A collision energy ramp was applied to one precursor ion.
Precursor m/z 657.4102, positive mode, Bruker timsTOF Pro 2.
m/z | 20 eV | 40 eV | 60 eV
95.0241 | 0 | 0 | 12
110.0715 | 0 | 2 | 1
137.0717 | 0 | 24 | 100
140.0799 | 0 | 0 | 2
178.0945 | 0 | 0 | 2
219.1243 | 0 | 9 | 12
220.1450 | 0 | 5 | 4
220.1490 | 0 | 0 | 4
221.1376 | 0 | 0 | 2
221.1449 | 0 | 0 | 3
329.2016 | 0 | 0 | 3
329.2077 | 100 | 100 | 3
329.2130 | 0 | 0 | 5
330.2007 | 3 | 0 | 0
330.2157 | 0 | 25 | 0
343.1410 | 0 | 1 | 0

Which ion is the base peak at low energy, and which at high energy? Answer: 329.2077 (C17H25N6O+) and 137.0717 (C7H9N2O+), respectively.
What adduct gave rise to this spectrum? [2M+H]+
Dominant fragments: 329.2077 C17H25N6O+, 219.1243 C11H15N4O+, 137.0717 C7H9N2O+, 95.0241 C4H3N2O+
MolecularFormula: C17H24N6O
Q: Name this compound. N-methyl-N-{1-[1-(propan-2-yl)-1H-pyrazole-4-carbonyl]piperidin-4-yl}pyridazin-3-amine
Please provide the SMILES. CC(C)n1cc(C(=O)N2CCC(N(C)c3cccnn3)CC2)cn1
